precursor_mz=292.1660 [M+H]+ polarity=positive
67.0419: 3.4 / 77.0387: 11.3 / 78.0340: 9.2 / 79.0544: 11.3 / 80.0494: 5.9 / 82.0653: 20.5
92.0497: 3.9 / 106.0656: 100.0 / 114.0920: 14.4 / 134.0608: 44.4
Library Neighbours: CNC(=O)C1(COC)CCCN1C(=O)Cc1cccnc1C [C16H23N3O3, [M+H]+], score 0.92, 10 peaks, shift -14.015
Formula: C15H21N3O3
Fragments: 134.0608 C8H8NO+; 114.0920 C6H12NO+; 106.0656 C7H8N+; 82.0653 C5H8N+; 80.0494 C5H6N+; 79.0544 C6H7+; 78.0340 C5H4N+; 77.0387 C6H5+
Smiles: COCC1(C(N)=O)CCCN1C(=O)Cc1cccnc1C
Instrument: Bruker timsTOF Pro 2
Collision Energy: 60 eV
Ccs: 168.4
